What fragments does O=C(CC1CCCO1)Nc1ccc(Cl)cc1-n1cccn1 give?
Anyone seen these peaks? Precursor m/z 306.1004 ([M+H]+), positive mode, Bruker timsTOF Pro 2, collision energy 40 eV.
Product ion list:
71.050 260
131.061 80
132.069 211
140.027 20
153.022 24
158.072 96
159.080 406
165.022 22
167.038 72
192.033 400
194.049 999
220.028 73
236.060 22
CCS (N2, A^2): 174.9
